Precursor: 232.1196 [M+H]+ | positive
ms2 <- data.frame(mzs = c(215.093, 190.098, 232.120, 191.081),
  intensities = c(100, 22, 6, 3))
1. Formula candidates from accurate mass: C11H13N5O (+1.4 ppm), C11H21NS2 (+3.4 ppm), C8H14FN5O2 (-3.6 ppm)
2. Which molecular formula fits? C11H13N5O
3. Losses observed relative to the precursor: H3N (ammonia) to 215.093
4. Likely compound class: Diazanaphthalenes / Benzodiazines
5. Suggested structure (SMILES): COc1ccc2c(C)nc(N=C(N)N)nc2c1
6. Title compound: MPO-IN-28
7. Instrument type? Orbitrap ID-X
8. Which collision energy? NCE 30%
